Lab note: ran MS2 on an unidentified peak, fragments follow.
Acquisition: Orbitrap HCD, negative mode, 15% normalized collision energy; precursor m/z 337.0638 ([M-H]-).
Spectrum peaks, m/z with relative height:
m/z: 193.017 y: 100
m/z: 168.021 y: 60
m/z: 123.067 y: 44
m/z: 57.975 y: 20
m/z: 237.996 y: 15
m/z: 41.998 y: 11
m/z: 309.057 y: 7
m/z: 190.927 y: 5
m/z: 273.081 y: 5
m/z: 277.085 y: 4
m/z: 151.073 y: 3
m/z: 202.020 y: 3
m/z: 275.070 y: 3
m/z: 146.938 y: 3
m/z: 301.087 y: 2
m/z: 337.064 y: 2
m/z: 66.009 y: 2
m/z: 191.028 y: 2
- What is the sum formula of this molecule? C13H15ClN6OS
- Structure, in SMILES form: CCCn1nnc(NC(=S)NC(=O)c2ccc(C)cc2Cl)n1
